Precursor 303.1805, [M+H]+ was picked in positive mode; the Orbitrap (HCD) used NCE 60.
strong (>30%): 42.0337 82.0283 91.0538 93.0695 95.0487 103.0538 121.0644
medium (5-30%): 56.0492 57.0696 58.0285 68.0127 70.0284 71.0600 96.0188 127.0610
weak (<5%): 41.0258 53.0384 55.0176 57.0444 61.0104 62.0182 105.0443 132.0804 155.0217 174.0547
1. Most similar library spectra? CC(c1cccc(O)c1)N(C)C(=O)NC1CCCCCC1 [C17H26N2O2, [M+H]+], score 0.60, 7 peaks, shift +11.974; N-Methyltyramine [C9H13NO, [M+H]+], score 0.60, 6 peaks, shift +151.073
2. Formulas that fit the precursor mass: C13H26ClF3N2 (-1.4 ppm), C16H30OS2 (-1.9 ppm), C16H22N4O2 (-3.5 ppm), C14H21F3N4 (+4.6 ppm); 9 CHNOPSFCl formulas within 5 ppm
3. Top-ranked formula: C16H22N4O2
4. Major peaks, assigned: 121.0644 C8H9O+; 103.0538 C8H7+; 95.0487 C6H7O+; 93.0695 C7H9+; 91.0538 C7H7+; 82.0283 C4H4NO+; 58.0285 C2H4NO+; 42.0337 C2H4N+
5. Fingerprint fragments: 91.0538 = benzyl/tropylium; 57.0696 = butyl cation
6. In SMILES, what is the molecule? CC(c1cccc(O)c1)N(C)C(=O)c1cn(C(C)(C)C)nn1
